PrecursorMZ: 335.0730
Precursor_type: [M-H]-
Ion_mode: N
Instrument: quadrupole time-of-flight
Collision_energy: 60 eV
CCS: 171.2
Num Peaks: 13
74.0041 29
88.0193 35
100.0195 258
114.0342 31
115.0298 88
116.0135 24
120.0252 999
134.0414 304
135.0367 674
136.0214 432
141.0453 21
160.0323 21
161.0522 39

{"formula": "C13H13FN6O2S", "rdbe": "10", "smiles": "N#Cc1ccc(S(=O)(=O)NC2CCc3nnnn3CC2)cc1F"}
